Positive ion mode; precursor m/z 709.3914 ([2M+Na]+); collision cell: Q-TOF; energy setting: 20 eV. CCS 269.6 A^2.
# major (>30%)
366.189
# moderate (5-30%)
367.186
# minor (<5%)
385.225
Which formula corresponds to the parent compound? C18H25N5O2
Main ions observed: 366.189 C18H25N5NaO2+
